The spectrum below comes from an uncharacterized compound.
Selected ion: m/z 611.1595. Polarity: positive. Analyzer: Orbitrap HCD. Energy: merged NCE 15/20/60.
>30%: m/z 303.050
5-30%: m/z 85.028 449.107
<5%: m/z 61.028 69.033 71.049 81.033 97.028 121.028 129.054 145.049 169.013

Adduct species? [M+H]+
Which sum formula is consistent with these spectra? C27H30O16
What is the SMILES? CC1OC(Oc2cc(O)c3c(=O)c(OC4OC(CO)C(O)C(O)C4O)c(-c4ccc(O)cc4)oc3c2O)C(O)C(O)C1O
Identity: Sinocrassoside C1
What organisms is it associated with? Sinocrassula indica, Sedum sarmentosum
